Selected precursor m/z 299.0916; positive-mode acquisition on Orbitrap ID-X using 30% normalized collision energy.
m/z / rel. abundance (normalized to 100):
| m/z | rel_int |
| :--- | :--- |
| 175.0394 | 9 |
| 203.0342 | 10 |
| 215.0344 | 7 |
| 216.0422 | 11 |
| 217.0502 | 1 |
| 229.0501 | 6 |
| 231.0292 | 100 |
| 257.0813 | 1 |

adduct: [M+H-H2O]+
formula: C17H16O6
np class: Shikimates and Phenylpropanoids; Coumarins; Furocoumarins
smiles: C=C(C)C(O)COc1c2ccoc2c(OC)c2oc(=O)ccc12
name: Apaensin
